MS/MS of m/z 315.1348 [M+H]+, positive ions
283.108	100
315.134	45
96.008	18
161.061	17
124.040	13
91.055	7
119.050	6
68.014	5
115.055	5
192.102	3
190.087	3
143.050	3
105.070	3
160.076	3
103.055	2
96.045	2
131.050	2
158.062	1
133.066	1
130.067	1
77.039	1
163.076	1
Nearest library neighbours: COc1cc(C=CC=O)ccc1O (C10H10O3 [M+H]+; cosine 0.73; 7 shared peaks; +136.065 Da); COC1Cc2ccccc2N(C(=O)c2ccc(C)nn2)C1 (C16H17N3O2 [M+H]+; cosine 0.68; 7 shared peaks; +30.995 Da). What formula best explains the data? C17H18N2O4. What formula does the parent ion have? C17H19N2O4+. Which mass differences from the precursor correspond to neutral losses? CH4O (methanol) to 283.108. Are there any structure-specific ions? 91.055 = benzyl/tropylium. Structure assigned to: methyl 2-(3-ethyl-1,2-oxazole-4-carbonyl)-1,2,3,4-tetrahydroisoquinoline-5-carboxylate. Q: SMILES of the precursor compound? CCc1nocc1C(=O)N1CCc2c(cccc2C(=O)OC)C1. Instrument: Bruker timsTOF Pro 2. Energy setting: stepped 20/40/60 eV. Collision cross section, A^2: 175.6.
